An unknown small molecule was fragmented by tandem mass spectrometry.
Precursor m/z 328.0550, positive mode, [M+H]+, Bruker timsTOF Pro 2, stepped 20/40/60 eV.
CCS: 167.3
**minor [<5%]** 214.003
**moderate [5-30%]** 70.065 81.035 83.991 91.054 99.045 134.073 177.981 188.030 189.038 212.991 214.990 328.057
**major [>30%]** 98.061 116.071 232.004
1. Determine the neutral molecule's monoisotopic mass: 327.0470
2. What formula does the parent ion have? C14H19BrNO3+
3. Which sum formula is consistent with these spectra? C14H18BrNO3
4. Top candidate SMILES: CC(CO)(NC(=O)C1CC(O)C1)c1cccc(Br)c1
